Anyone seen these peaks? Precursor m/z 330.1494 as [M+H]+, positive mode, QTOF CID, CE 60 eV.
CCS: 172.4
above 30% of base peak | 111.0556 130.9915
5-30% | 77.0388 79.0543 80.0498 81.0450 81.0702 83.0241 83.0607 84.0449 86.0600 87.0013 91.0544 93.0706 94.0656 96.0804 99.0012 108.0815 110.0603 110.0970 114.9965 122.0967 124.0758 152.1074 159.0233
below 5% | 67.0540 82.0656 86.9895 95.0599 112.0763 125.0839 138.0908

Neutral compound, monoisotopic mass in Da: 329.1409
Annotated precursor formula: C14H24N3O4S+
Which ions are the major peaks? 130.9915 C3H3N2O2S+; 84.0449 C4H6NO+; 77.0388 C6H5+
What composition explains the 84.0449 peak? C4H6NO+
What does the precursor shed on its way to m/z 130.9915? C11H21NO2
Formula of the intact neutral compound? C14H23N3O4S
Unsaturation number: 5
Functional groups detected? alcohol; sulfonamide; morpholine; pyrazole
Translate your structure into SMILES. CCn1nccc1S(=O)(=O)N1CCOCC1C1CCCC1O
